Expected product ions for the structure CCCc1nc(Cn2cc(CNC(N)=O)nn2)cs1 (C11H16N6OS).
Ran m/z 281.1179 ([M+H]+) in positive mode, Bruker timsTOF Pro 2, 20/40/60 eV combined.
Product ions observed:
238.1124 14
210.1068 4
193.0801 22
163.0333 4
157.0801 2
151.0336 3
140.0534 100
137.0203 3
125.0296 4
124.0223 4
97.0404 6
70.9960 8
